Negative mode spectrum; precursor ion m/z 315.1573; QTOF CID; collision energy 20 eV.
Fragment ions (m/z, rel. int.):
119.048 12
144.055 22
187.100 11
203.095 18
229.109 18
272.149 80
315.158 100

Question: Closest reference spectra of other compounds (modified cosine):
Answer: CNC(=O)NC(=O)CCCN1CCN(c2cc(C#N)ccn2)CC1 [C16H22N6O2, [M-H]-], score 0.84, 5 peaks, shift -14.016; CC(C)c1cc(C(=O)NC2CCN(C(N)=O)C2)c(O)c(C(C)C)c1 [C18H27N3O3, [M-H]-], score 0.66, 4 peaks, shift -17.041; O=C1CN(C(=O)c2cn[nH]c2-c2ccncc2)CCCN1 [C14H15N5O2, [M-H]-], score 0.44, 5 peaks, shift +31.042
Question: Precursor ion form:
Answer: [M-H]-
Question: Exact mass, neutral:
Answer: 316.1648
Question: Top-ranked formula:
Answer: C15H20N6O2
Question: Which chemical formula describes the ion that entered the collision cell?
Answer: C15H19N6O2-
Question: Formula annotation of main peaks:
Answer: 272.149 C14H18N5O-, 229.109 C12H13N4O-, 144.055 C8H6N3-
Question: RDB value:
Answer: 9
Question: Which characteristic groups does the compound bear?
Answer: amide; imide; tertiary amine; nitrile; urea; pyridine; piperazine
Question: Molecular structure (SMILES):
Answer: N#Cc1ccnc(N2CCN(CCCC(=O)NC(N)=O)CC2)c1
